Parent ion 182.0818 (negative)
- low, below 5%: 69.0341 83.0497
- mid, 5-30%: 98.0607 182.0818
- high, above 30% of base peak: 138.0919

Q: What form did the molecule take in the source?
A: [M-H]-
Q: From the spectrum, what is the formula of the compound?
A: C9H13NO3
Q: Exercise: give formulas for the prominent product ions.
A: 138.0919 C8H12NO-; 98.0607 C5H8NO-; 83.0497 C5H7O-; 69.0341 C4H5O-
Q: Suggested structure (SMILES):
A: O=C(O)C1(C(=O)NC2CC2)CCC1
Q: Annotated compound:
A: 1-(cyclopropylcarbamoyl)cyclobutane-1-carboxylic acid
Q: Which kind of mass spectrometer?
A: Orbitrap ID-X
Q: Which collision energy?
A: NCE 15
